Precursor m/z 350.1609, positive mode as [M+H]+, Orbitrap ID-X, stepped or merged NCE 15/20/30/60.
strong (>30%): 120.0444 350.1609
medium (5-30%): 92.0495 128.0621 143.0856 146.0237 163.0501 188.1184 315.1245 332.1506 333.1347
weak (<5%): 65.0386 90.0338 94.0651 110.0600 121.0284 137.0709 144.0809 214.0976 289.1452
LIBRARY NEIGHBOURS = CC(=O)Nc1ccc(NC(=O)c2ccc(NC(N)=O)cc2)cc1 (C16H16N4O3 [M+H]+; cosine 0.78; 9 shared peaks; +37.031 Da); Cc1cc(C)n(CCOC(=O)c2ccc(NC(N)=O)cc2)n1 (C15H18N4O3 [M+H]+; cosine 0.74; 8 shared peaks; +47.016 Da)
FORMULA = C19H19N5O2
FRAGMENTS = 332.1506 C19H18N5O+, 315.1245 C19H15N4O+, 146.0237 C8H4NO2+, 120.0444 C7H6NO+, 92.0495 C6H6N+
NAME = 4-(carbamoylamino)-N-[3-(3,5-dimethylphenyl)-1H-pyrazol-5-yl]benzamide
SMILES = c1(NC(N)=O)ccc(C(=O)Nc2cc(-c3cc(C)cc(C)c3)[nH]n2)cc1
